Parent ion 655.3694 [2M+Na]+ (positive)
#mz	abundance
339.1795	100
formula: C17H24N4O2
instrument: Bruker timsTOF Pro 2
collision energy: 60 eV
ccs: 264.3
